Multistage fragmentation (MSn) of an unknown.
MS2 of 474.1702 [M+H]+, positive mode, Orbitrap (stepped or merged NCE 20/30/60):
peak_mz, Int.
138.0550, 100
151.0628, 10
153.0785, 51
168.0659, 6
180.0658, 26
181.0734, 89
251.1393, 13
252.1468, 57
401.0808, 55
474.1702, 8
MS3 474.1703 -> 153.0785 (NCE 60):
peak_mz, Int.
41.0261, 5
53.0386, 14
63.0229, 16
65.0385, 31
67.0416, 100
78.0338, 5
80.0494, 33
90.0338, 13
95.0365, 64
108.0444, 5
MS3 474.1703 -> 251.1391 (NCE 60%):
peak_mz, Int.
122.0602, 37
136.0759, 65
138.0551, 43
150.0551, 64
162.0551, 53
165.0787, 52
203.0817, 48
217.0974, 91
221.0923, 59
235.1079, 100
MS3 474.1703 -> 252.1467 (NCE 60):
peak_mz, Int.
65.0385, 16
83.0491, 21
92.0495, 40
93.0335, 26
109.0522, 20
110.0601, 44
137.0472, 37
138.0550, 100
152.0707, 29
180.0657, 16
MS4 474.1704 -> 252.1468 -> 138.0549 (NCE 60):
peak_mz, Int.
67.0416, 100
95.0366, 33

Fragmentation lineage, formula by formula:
C23H28N3O6S+ -(C15H17N2O4S)-> C8H11NO2+
C23H28N3O6S+ -(C10H9NO3S)-> C13H19N2O3+
C23H28N3O6S+ -(C10H8NO3S)-> C13H20N2O3+
Which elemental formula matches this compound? C23H27N3O6S
What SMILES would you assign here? CCN(CC)C(=O)c1cc(NS(=O)(=O)c2ccc3[nH]c(=O)cc(C)c3c2)c(OC)c(OC)c1
Substance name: N,N-diethyl-3,4-dimethoxy-5-{[(4-methyl-2-oxo-1,2-dihydroquinolin-6-yl)sulfonyl]amino}benzamide
